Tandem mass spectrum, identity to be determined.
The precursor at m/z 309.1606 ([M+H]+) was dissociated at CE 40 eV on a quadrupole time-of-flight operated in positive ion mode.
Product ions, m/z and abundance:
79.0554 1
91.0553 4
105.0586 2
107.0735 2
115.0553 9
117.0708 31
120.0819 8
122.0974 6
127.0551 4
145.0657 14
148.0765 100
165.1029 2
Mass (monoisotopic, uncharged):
308.1525
PRECURSOR_FORMULA:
C19H21N2O2+
Main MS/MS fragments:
148.0765 C9H10NO+; 145.0657 C10H9O+; 120.0819 C8H10N+; 117.0708 C9H9+; 115.0553 C9H7+
What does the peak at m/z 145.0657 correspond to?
C10H9O+
Precursor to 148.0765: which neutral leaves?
C10H11NO
Chemical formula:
C19H20N2O2
Unsaturation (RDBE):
11
Present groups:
amide, aniline nitrogen, benzene ring, furan
Which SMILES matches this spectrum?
CN(C)c1ccc(C(=O)NCCc2cc3ccccc3o2)cc1
